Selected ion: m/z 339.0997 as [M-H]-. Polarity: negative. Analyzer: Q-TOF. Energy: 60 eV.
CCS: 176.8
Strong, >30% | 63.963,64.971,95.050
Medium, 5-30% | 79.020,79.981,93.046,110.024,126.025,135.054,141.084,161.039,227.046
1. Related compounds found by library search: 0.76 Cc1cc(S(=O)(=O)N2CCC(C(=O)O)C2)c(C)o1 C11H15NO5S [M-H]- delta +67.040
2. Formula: C13H19F3N2O3S
3. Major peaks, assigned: 161.039 C5H9N2O2S-; 141.084 C7H10FN2-; 95.050 C6H7O-; 79.981 H2NO2S-; 64.971 HO2S-; 63.963 O2S-
4. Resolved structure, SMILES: Cc1cc(S(=O)(=O)NC2CCN(CC(F)(F)F)CC2)c(C)o1
